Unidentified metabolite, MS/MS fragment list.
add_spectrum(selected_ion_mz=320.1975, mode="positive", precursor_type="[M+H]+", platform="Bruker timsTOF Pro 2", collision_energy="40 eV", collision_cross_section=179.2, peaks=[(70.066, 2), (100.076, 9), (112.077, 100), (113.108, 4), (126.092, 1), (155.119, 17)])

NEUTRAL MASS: 319.1896
PRECURSOR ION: C17H26N3O3+
FRAGMENTS: 155.119 C8H15N2O+; 113.108 C6H13N2+; 112.077 C6H10NO+; 100.076 C5H10NO+
FORMULA: C17H25N3O3
RDBE: 7
GROUPS: amide; methoxy; tertiary amine; benzene ring
SMILES: COc1cccc(NC(=O)CCN2CCCN(C(C)=O)CC2)c1
